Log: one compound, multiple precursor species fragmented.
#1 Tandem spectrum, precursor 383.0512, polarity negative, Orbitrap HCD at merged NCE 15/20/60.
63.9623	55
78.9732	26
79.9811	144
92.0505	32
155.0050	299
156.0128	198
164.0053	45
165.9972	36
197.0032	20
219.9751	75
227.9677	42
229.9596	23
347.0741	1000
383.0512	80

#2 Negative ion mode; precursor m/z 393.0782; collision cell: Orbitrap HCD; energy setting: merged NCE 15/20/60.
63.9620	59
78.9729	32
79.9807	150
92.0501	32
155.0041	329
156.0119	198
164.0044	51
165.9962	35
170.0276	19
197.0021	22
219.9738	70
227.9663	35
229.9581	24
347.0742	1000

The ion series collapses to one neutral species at 348.0818 from 383.0512 as [M+Cl]-, 348.0800 from 393.0782 as [M+HCOO]-.
So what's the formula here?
C13H20N2O5S2
Annotate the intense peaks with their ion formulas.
from the [M+Cl]- precursor, 347.0741 C13H19N2O5S2-; 219.9751 C6H6NO4S2-; 156.0128 C6H6NO2S-; 79.9811 H2NO2S-; 63.9623 O2S-
Give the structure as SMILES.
O=S(=O)(NC1CC(OC)C1(C)C)c1cccc(S(N)(=O)=O)c1
